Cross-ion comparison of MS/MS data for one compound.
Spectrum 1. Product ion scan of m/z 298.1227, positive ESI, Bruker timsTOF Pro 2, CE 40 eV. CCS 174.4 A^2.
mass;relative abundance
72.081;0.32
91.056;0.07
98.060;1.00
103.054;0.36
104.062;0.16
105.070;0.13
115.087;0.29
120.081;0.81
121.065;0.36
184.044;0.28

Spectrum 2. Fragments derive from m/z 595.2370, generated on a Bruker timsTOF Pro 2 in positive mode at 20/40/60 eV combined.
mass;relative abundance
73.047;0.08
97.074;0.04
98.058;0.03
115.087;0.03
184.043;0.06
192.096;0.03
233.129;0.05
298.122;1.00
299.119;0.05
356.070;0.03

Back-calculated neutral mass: 297.1154 from 298.1227 as [M+H]+; 297.1149 from 595.2370 as [2M+H]+.
Formula	C13H19N3O3S
Fragments	from the [2M+H]+ precursor, 298.122 C13H20N3O3S+, 184.043 C8H10NO2S+, 115.087 C5H11N2O+
Name	N-[1-(4-sulfamoylphenyl)ethyl]pyrrolidine-1-carboxamide
Smiles	CC(NC(=O)N1CCCC1)c1ccc(S(N)(=O)=O)cc1
